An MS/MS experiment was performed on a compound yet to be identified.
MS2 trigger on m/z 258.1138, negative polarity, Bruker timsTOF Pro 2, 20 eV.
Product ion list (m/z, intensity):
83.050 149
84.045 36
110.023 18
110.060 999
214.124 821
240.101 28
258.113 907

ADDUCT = [M-H]-
FRAGMENTS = 214.124 C14H16NO-, 110.060 C6H8NO-, 84.045 C4H6NO-, 83.050 C5H7O-
NEUTRAL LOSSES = CO2 (carbon dioxide) to 214.124
FORMULA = C15H17NO3
RDBE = 8
SMILES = O=C(O)C1CC1C(=O)NC1CC(c2ccccc2)C1
NAME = 2-[(3-phenylcyclobutyl)carbamoyl]cyclopropane-1-carboxylic acid
